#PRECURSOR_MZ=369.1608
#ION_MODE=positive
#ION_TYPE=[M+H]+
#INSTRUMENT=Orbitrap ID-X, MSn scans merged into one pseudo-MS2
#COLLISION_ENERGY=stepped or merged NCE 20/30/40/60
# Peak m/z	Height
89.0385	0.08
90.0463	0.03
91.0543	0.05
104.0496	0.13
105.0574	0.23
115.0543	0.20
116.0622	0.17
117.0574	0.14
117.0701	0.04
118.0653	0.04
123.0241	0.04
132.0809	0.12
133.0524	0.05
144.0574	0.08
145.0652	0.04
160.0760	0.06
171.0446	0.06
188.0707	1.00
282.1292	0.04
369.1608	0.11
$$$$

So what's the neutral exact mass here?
368.1536
Which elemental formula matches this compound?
C21H21FN2O3
Main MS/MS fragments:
188.0707 C11H10NO2+, 132.0809 C9H10N+, 117.0574 C8H7N+, 116.0622 C9H8+, 115.0543 C9H7+, 105.0574 C7H7N+, 104.0496 C7H6N+, 89.0385 C7H5+
Which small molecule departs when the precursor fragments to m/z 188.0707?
C10H12FNO
Groups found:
amide; lactam; benzene ring; morpholine; aryl fluoride
Structure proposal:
O=C1CCCc2cc(C(=O)N3CCOC(c4ccc(F)cc4)C3)ccc2N1
